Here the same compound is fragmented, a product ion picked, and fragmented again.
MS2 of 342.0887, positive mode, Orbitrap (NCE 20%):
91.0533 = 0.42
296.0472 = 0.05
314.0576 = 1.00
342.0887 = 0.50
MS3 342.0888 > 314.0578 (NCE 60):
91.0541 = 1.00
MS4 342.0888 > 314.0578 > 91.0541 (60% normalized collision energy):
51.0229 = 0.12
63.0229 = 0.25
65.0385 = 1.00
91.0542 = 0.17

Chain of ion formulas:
C19H17ClNO3+ -(C2H4)-> C17H13ClNO3+ -(C10H6ClNO3)-> C7H7+
Adduct: [M+H]+
Formula: C19H16ClNO3
Smiles: CCOC(=O)c1cnc2cc(Cl)ccc2c1OCc1ccccc1
